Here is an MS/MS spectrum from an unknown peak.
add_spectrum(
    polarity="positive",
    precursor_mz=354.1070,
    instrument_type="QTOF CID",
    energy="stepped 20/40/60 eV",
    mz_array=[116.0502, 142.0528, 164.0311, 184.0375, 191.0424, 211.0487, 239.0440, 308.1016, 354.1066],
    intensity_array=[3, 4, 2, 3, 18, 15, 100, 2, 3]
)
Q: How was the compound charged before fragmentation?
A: [M+H]+
Q: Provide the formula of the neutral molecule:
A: C16H14F3N3O3
Q: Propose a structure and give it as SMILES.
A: O=C(O)C1CCCN1C(=O)c1ccc(-n2ccc(C(F)(F)F)n2)cc1
